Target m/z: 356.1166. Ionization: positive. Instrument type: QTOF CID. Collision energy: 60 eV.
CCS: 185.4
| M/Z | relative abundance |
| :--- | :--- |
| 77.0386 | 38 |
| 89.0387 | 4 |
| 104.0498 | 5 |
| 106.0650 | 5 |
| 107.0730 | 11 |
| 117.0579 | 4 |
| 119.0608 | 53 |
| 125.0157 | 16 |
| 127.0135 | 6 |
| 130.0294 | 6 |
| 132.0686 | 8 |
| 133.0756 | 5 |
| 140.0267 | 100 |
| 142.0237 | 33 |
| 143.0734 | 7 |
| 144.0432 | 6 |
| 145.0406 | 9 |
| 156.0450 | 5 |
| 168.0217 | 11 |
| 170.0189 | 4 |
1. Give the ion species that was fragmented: [M+H]+
2. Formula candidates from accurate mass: C19H18ClN3O2 (+1.6 ppm), C14H23F2NO3S2 (+1.6 ppm), C14H24ClFNO4P (-6.3 ppm); 85 CHNOPSFCl formulas within 10 ppm
3. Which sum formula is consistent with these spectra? C19H18ClN3O2
4. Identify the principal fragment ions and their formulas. 168.0217 C8H7ClNO+, 140.0267 C7H7ClN+, 125.0157 C7H6Cl+, 119.0608 C7H7N2+, 77.0386 C6H5+
5. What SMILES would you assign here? Cc1cc(Cl)ccc1NC(=O)CCCc1nc(-c2ccccc2)no1
6. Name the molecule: N-(4-chloro-2-methylphenyl)-4-(3-phenyl-1,2,4-oxadiazol-5-yl)butanamide
